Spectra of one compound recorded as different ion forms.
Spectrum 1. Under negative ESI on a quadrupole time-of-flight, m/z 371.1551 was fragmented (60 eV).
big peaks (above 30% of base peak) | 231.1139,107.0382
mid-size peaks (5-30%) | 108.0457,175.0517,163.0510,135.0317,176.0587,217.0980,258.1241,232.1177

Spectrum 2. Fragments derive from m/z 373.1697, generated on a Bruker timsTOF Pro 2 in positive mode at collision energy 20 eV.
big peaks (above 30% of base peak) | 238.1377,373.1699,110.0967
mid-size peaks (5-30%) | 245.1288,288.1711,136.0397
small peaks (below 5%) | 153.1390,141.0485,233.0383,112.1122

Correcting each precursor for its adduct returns 372.1624 from 371.1551 as [M-H]-; 372.1624 from 373.1697 as [M+H]+.
1. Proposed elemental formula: C19H24N4O2S
2. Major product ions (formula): from the [M-H]- precursor, 231.1139 C13H15N2O2-; 176.0587 C9H8N2O2-; 175.0517 C9H7N2O2-; 163.0510 C8H7N2O2-; 108.0457 C6H6NO-
3. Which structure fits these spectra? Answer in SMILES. Cc1cc(=O)[nH]cc1C(=O)N1CCC2(CC1)CC2N(C)Cc1nccs1
